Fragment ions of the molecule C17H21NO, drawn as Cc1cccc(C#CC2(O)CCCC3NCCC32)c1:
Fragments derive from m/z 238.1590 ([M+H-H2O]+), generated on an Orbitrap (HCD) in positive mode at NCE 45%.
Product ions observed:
• 208.1118[100]
• 105.0695[99]
• 155.0851[87]
• 238.1590[74]
• 170.0963[61]
• 210.1276[60]
• 129.0695[54]
• 223.1351[49]
• 209.1195[47]
• 132.0803[42]
• 206.1084[35]
• 222.1274[34]
• 196.1119[30]
• 133.0883[28]
• 178.0777[25]
• 179.0850[23]
• 91.0538[22]
• 193.1007[22]
• 153.0697[21]
• 236.1439[19]
